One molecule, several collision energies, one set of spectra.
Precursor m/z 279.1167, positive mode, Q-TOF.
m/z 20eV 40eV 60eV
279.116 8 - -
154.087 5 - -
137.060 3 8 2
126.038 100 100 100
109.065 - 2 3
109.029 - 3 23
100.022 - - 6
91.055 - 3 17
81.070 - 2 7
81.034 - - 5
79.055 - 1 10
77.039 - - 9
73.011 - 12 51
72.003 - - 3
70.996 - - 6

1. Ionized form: [M+H]+
2. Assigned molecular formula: C14H18N2O2S
3. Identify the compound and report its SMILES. Cc1csc(C(C)NC(=O)c2occc2C(C)C)n1
